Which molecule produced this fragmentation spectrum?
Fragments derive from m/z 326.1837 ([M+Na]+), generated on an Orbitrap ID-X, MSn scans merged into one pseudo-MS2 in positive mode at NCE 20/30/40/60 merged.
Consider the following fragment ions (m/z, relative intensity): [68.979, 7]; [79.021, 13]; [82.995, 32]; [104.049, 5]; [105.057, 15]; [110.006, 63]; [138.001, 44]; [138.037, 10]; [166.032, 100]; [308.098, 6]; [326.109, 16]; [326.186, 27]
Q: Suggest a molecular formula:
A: C17H25N3O2
Q: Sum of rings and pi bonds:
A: 7
Q: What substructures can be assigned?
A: amide, furan, pyrazole
Q: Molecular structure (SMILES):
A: CCC(CC)n1nc(C(=O)N(C)Cc2ccc(C)o2)cc1C
